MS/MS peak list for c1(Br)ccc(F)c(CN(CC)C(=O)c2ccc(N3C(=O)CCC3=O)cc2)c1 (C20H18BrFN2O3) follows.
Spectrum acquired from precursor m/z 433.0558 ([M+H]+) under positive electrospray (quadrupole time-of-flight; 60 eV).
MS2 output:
- high (>30%): 108.037 186.956
- mid (5-30%): 107.029 120.045 132.045 201.067 202.051
Collision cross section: 199.2
